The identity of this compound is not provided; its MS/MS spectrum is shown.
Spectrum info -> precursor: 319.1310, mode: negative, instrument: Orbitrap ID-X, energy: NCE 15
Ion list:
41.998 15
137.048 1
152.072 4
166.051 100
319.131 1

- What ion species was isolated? [M-H]-
- Anyone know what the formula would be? C16H20N2O5
- What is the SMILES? N(C(=O)NCC(C)(O)c1ccco1)c1cccc(OC)c1OC
